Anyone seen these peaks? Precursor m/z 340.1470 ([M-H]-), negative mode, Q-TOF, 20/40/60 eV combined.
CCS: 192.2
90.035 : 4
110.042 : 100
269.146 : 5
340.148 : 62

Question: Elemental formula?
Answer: C19H20FN3O2
Question: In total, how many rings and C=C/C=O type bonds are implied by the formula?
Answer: 11
Question: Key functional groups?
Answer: amide; aniline nitrogen; benzene ring; pyrrolidine; aryl fluoride
Question: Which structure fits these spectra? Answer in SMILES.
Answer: O=C(NCC1CCN(c2ccccc2)C1)C(=O)Nc1ccc(F)cc1
